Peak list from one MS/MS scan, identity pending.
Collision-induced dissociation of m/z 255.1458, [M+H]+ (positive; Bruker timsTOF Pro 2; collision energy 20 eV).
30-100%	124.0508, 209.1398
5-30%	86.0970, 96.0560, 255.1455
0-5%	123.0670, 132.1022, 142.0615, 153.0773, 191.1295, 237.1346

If [M+H]+ is correct, the neutral compound is 255.1458 - 1.0073 = 254.1385 Da.
Exam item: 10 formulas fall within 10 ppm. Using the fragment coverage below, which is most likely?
C11H18N4O3 +2.5 ppm, 100%
C9H23N2O4P -4.0 ppm, 100%
C9H15FN8 -7.3 ppm, 96%
Rather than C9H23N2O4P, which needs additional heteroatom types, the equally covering C11H18N4O3 is selected (+2.5 ppm, RDBE 5).
Interpretation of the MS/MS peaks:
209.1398 C10H17N4O+, loss of formic acid (or H2O + CO) (CH2O2)
191.1295 C10H15N4+, loss of CH4O3
132.1022 C6H14NO2+, loss of C5H5N3O
124.0508 C5H6N3O+, loss of C6H13NO2
96.0560 C4H6N3+, loss of C7H13NO3
86.0970 C5H12N+, loss of C6H7N3O3; leucine/isoleucine immonium
The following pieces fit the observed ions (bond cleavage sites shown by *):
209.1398 *C(CC(C)C)NC(=O)Cc1nc(C)n[nH]1
132.1022 *NC(CC(C)C)C(=O)O
124.0508 *C(=O)Cc1nc(C)n[nH]1
96.0560 *Cc1nc(C)n[nH]1
Identified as (2R)-4-methyl-2-[2-(3-methyl-1H-1,2,4-triazol-5-yl)acetamido]pentanoic acid (C11H18N4O3); SMILES: Cc1n[nH]c(CC(=O)NC(CC(C)C)C(=O)O)n1
